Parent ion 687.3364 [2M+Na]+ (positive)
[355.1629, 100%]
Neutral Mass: 332.1736
Formula: C18H24N2O4
Precursor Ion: C36H48N4NaO8+
Fragments: 355.1629 C18H24N2NaO4+
Instrument: Bruker timsTOF Pro 2
Collision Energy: 60 eV
Ccs: 258.5
